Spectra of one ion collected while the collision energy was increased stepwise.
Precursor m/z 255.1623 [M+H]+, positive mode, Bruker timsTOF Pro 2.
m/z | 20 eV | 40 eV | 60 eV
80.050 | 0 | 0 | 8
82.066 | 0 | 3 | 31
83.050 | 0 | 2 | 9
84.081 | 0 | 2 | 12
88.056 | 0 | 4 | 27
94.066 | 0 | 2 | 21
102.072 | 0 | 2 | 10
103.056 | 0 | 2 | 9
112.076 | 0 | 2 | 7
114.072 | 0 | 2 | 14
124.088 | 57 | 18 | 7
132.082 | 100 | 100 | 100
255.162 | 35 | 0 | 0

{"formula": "C12H19FN4O", "smiles": "Cc1nnc(CN2CC(F)CC2CO)n1C1CC1"}
